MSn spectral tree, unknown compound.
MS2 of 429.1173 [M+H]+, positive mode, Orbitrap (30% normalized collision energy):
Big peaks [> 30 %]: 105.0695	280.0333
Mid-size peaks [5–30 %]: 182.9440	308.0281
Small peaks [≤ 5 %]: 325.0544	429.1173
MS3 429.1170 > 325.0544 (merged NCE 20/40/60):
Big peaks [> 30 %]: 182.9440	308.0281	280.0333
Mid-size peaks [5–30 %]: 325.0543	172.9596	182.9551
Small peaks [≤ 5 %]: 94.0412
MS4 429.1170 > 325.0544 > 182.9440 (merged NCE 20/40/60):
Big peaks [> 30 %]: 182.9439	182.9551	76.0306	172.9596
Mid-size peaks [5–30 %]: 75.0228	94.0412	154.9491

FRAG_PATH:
C22H26BrN2O2+ -(C8H8)-> C14H18BrN2O2+ -(C7H14N2O)-> C7H4BrO+
Q: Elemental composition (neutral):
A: C22H25BrN2O2
Q: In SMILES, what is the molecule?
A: Cc1ccc(CNC(=O)C2(C)CCCN(C(=O)c3cccc(Br)c3)C2)cc1
